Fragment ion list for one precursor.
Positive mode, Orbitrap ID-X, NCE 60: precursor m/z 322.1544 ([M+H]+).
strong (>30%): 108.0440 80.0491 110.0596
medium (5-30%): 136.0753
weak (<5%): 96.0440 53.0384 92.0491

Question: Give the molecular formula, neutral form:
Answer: C19H19N3O2
Question: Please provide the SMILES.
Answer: CCOc1ncccc1CN(C)C(=O)c1ccc2ccccc2n1
Question: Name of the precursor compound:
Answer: N-[(2-ETHOXYPYRIDIN-3-YL)METHYL]-N-METHYLQUINOLINE-2-CARBOXAMIDE
